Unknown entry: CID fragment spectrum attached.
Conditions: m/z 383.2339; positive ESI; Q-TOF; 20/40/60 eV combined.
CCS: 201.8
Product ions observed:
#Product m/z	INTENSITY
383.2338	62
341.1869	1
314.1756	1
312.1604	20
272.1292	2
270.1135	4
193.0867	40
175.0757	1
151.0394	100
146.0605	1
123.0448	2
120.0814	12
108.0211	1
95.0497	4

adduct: [M+H]+
neutral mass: 382.2256
formula: C23H30N2O3
rdbe: 10
groups: amide; methoxy; tertiary amine; benzene ring; pyrrolidine
smiles: Cc1ccc(CN2CCCC2)cc1NC(=O)c1ccc(OC)cc1OC(C)C
